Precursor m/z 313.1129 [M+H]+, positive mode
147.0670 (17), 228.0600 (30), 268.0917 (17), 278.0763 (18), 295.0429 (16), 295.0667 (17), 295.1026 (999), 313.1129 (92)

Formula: C16H16N4OS
Fragments: 295.1026 C16H15N4S+
Neutral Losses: H2O (water) to 295.1026
Smiles: OC(CNc1ncnc2ncccc12)(c1cccs1)C1CC1
Instrument: Orbitrap ID-X
Collision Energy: NCE 15%
